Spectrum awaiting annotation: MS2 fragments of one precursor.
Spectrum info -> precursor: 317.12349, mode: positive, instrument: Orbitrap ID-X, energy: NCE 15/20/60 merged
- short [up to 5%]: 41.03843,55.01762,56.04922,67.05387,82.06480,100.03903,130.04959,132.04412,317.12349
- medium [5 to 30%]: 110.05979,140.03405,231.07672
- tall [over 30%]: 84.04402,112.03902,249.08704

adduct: [M+H]+
neutral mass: 316.1172
precursor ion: C15H17N4O4+
formula: C15H16N4O4
rdbe: 10
groups: amide, imide, furan, pyrazole
smiles: O=C(CN1C(=O)CCC1=O)NCC(c1ccco1)n1cccn1
